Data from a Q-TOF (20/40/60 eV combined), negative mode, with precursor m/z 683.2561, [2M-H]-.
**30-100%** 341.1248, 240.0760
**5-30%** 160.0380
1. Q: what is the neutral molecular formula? C15H17F3N4O2
2. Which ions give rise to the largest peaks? 240.0760 C11H9F3N3-
3. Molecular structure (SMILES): Cc1cc(NC(=O)NC(C)CO)n(-c2cccc(C(F)(F)F)c2)n1
4. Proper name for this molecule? 3-[(2S)-1-hydroxypropan-2-yl]-1-{3-methyl-1-[3-(trifluoromethyl)phenyl]-1H-pyrazol-5-yl}urea
